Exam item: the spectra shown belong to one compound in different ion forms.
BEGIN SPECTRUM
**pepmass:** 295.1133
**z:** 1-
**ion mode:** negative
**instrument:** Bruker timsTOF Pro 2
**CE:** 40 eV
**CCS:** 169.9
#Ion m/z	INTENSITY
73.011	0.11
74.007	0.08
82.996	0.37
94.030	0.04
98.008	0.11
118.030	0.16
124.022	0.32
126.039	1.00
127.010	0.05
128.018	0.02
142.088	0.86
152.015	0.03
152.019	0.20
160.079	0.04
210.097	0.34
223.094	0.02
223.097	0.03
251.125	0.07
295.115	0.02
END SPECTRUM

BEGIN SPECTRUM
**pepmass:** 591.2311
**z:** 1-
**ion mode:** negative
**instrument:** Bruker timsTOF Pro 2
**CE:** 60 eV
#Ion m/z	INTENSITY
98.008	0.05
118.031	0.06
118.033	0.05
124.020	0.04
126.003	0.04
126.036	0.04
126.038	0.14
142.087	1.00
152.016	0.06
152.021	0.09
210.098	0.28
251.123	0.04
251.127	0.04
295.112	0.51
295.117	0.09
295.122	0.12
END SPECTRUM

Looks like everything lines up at 296.1206 from 295.1133 as [M-H]-, 296.1192 from 591.2311 as [2M-H]- neutral.
{"formula": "C14H20N2O3S", "fragments": "from the [M-H]- precursor, 210.097 C11H16NOS-; 142.088 C7H12NO2-; 126.039 C6H8NS-; 124.022 C6H6NS-; 82.996 C4H3S-", "name": "2-{1-[3-(2-methyl-1,3-thiazol-4-yl)propanoyl]piperidin-4-yl}acetic acid", "smiles": "Cc1nc(CCC(=O)N2CCC(CC(=O)O)CC2)cs1"}
